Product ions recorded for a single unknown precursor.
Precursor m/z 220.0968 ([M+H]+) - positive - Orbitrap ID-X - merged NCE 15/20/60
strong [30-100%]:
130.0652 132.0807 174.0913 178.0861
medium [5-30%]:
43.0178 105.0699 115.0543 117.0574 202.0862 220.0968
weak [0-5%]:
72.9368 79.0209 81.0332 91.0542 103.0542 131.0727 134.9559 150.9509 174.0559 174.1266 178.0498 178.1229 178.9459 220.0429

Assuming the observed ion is [M+H]+, M is 220.0968 - 1.0073 = 219.0895 Da.
Mass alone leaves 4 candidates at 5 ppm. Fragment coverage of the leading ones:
C12H13NO3 -0.1 ppm, 98%
C10H15F2NS +0.9 ppm, 3%
C7H14ClN5O +3.8 ppm, 2%
C6H14N5O2P +4.6 ppm, 77%
Given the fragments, C12H13NO3 is the most plausible formula (-0.1 ppm; RDBE 7).
Explaining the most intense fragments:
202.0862 C12H12NO2+, loss of water (H2O)
178.0861 C10H12NO2+, loss of ketene (C2H2O)
174.0913 C11H12NO+, loss of formic acid (or H2O + CO) (CH2O2)
132.0807 C9H10N+, loss of C3H4O3
130.0652 C9H8N+, loss of C3H6O3
117.0574 C8H7N+, loss of C4H7O3
115.0543 C9H7+, loss of C3H7NO3
105.0699 C8H9+, loss of C4H5NO3
43.0178 C2H3O+, loss of C10H11NO2
These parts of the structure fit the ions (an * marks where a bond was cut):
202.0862 *C(=O)C1Cc2ccccc2CN1C(C)=O
178.0861 *N1Cc2ccccc2CC1C(=O)O
174.0913 *C1Cc2ccccc2CN1C(C)=O
132.0807 *C1Cc2ccccc2CN1*
Record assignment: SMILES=CC(=O)N1Cc2ccccc2CC1C(=O)O; formula=C12H13NO3
